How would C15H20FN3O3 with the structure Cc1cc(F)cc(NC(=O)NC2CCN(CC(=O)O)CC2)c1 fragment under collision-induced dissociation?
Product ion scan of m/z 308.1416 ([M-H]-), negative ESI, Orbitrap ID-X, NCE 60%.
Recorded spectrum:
-----
124.057|1.00 (C7H7FN-)
157.098|0.48 (C7H13N2O2-)
41.998|0.35 (CNO-)
104.051|0.07 (C7H6N-)
140.072|0.05 (C7H10NO2-)
-----
